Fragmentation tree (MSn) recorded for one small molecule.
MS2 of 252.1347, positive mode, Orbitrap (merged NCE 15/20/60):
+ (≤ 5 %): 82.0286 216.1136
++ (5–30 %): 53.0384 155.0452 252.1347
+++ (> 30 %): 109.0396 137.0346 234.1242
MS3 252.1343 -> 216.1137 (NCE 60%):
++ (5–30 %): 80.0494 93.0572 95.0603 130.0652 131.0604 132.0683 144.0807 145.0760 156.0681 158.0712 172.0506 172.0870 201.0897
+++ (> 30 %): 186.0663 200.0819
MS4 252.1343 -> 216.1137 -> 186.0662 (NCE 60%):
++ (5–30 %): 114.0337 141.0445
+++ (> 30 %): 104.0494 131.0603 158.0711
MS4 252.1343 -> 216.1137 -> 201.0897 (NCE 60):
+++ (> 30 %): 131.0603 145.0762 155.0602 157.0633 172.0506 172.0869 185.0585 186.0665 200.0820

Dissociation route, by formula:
C12H18N3O3+ -(H4O2)-> C12H14N3O+ -(C2H6)-> C10H8N3O+
C12H18N3O3+ -(H4O2)-> C12H14N3O+ -(CH3)-> C11H11N3O+
What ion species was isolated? [M+H]+. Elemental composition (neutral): C12H17N3O3. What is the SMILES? CC1CCN(C(=O)c2c(C(=O)O)cnn2C)CC1.
